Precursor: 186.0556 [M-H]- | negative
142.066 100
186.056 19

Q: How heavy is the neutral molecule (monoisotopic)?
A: 187.0633
Q: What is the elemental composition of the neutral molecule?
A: C11H9NO2
Q: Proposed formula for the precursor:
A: C11H8NO2-
Q: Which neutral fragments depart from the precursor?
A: CO2 (carbon dioxide) to 142.066
Q: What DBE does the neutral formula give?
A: 8
Q: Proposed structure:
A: Cc1c(C(=O)O)cnc2ccccc12
Q: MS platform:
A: Orbitrap ID-X
Q: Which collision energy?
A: NCE 15/20/60 merged
